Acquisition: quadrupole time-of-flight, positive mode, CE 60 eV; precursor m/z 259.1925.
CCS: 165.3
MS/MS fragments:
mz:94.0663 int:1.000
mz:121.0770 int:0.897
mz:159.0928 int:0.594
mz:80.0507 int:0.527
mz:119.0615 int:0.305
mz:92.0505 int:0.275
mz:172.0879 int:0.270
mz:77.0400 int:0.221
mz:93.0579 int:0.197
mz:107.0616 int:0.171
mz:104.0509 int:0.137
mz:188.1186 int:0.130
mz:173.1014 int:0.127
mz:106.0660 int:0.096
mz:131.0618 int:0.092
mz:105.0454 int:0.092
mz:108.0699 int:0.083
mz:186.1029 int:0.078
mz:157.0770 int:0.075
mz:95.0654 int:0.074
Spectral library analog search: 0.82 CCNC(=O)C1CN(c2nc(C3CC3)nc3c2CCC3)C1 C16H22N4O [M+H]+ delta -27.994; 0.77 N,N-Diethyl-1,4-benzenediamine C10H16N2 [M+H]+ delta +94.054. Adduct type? [M+H]+. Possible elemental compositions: C12H23FN4O (-1.4 ppm), C15H22N4 (+3.0 ppm), C14H27ClN2 (-4.1 ppm), C14H26O4 (+8.2 ppm). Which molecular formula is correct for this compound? C15H22N4. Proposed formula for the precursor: C15H23N4+. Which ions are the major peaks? 172.0879 C10H10N3+; 159.0928 C10H11N2+; 121.0770 C7H9N2+; 119.0615 C7H7N2+; 80.0507 C5H6N+. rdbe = 7. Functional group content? tertiary amine, pyrimidine. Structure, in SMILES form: CN(C)C1CN(c2nc(C3CC3)nc3c2CCC3)C1.
